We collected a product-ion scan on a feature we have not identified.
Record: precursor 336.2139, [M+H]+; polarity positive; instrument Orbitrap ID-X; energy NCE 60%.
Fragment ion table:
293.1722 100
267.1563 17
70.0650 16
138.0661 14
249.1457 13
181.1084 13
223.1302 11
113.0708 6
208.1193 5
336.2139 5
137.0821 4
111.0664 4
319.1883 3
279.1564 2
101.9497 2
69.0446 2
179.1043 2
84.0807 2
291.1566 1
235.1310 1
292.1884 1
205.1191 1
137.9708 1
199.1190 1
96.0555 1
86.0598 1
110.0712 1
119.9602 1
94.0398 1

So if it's [M+H]+, the molecule itself is 336.2139 - 1.0073 = 335.2066 Da.
How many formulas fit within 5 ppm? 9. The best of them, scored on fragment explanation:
C15H33N3OS2 +0.4 ppm, 83%
C15H25N7O2 -1.0 ppm, 97%
C17H28F3NO2 -1.8 ppm, 75%
C12H26FN7O3 -4.5 ppm, 17%
Unlike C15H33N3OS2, C15H25N7O2 can explain m/z 137.0821, namely as C6H9N4+.
C15H25N7O2 explains the most fragment signal, so it is taken as the formula (-1.0 ppm, 7 rings plus double bonds).
Fragment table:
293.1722 C13H21N6O2+, loss of C2H5N
267.1563 C11H19N6O2+, loss of C4H7N
249.1457 C11H17N6O+, loss of morpholine (C4H9NO)
223.1302 C9H15N6O+, loss of C6H11NO
208.1193 C9H14N5O+, loss of C6H12N2O
137.0821 C6H9N4+, loss of C9H17N3O2
70.0650 C4H8N+, loss of C11H18N6O2
Assigned: 2,4-Di(4-morpholinyl)-6-(1-piperazinyl)-1,3,5-triazine / C15H25N7O2 / C1CN(c2nc(N3CCOCC3)nc(N3CCOCC3)n2)CCN1
